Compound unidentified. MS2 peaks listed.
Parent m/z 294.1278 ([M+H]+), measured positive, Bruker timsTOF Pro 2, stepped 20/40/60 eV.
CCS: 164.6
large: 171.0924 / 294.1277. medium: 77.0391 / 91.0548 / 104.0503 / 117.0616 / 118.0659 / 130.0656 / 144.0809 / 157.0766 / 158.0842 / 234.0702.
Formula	C14H19N3O2S
Smiles	CCCS(=O)(=O)NCCc1ccn(-c2ccccc2)n1
Name	N-[2-(1-phenyl-1H-pyrazol-3-yl)ethyl]propane-1-sulfonamide
